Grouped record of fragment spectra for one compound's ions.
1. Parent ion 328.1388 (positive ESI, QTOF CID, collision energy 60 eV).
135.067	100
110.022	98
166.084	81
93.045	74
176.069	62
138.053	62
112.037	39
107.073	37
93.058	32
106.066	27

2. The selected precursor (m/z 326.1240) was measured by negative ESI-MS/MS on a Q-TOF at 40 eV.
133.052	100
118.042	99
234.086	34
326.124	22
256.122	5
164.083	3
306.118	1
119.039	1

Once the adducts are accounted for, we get 327.1315 from 328.1388 as [M+H]+, 327.1313 from 326.1240 as [M-H]-.
1. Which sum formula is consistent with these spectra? C14H16F3N5O
2. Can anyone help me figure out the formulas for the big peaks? from the [M+H]+ precursor, 176.069 C8H9F3N+, 166.084 C7H11F3N+, 138.053 C5H7F3N+, 112.037 C3H5F3N+, 110.022 C3H3F3N+
3. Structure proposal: FC(F)(F)CN1CCC(C(=O)Nc2nnc3ccccn23)CC1
